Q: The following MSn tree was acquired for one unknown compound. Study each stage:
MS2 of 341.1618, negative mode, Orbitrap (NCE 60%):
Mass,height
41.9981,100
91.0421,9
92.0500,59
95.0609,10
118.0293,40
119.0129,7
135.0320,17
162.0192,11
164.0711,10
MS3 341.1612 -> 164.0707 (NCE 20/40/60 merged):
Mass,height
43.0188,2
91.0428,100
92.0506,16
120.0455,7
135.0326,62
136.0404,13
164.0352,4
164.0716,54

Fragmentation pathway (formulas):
C18H21N4O3- -(C9H11N3O)-> C9H10NO2-
1. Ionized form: [M-H]-
2. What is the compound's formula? C18H22N4O3
3. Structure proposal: O(CC)C(=O)c1ccc(NC(=O)N2CCC(c3cnn(C)c3)C2)cc1
